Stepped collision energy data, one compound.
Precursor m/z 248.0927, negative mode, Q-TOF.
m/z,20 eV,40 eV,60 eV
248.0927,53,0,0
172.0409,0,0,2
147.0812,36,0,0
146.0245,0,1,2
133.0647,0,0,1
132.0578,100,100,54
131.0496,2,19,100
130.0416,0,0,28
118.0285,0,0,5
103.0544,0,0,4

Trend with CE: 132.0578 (C9H8O-) dominant early, 131.0496 (C9H7O-) dominant late.
adduct	[M-H]-
formula	C13H15NO4
smiles	COc1ccc(C2C(C(=O)O)CC(=O)N2C)cc1
name	2-(4-methoxyphenyl)-1-methyl-5-oxopyrrolidine-3-carboxylic acid
